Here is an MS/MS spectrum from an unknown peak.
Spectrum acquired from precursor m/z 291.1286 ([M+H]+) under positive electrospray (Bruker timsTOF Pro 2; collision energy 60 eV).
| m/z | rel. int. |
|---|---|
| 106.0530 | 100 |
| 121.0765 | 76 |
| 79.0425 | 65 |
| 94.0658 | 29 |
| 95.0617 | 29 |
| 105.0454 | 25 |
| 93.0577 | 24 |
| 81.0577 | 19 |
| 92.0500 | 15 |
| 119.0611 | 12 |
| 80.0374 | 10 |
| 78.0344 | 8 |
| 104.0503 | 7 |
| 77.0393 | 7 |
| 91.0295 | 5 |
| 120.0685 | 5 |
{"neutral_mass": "290.1201", "precursor_ion": "C14H19N4OS+", "formula": "C14H18N4OS", "rdbe": "8", "groups": "amide, aniline nitrogen, pyridine, thiazole", "smiles": "CCN(C(=O)c1cc(N(C)C)ccn1)c1nc(C)cs1", "name": "4-(dimethylamino)-N-ethyl-N-(4-methyl-1,3-thiazol-2-yl)pyridine-2-carboxamide"}
